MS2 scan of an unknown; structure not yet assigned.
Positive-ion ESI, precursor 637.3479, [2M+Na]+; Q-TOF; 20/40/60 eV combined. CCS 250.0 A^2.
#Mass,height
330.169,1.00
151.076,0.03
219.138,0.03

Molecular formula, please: C17H25NO4
Structure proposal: COCC(=O)NC(C)c1ccc(OC2CCCC2)c(OC)c1
Q: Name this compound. N-{1-[4-(cyclopentyloxy)-3-methoxyphenyl]ethyl}-2-methoxyacetamide
